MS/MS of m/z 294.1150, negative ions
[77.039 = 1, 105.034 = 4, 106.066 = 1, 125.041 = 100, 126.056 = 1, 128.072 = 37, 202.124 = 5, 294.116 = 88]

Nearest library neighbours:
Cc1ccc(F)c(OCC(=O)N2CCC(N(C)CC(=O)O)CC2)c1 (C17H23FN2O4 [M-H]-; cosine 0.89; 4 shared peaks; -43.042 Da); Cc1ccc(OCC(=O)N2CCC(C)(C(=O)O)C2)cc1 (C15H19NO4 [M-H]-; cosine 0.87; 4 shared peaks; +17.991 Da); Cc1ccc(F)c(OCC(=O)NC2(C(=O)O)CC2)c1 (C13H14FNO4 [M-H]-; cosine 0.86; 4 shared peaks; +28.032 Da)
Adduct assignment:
[M-H]-
Candidate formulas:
C15H18FNO4 (+1.0 ppm), C13H20F3NOS (+1.7 ppm), C9H22N5O2PS (-3.1 ppm), C10H22ClN5OS (-3.7 ppm), C8H15F2N7O3 (+6.2 ppm); 27 CHNOPSFCl formulas within 10 ppm
Which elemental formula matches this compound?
C15H18FNO4
What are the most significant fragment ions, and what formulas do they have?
202.124 C13H16NO-; 128.072 C6H10NO2-; 125.041 C7H6FO-; 105.034 C7H5O-
Functional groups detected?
carboxylic acid; amide; benzene ring; piperidine; aryl fluoride
Library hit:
1-[2-(2-fluoro-5-methylphenoxy)acetyl]piperidine-4-carboxylic acid
Output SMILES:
Cc1ccc(F)c(OCC(=O)N2CCC(C(=O)O)CC2)c1
Which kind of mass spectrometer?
Bruker timsTOF Pro 2
Collision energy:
20/40/60 eV combined
Collision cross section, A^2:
171.0
